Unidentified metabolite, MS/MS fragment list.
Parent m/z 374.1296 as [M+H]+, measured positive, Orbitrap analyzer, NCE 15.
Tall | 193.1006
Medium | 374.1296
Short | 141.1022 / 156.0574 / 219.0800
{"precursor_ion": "C16H25ClN3O3S+", "formula": "C16H24ClN3O3S", "rdbe": "6", "groups": "sulfonamide, urea, benzene ring, piperidine, aryl chloride", "smiles": "CS(=O)(=O)NCC1CCCCN1C(=O)NCCc1ccc(Cl)cc1"}
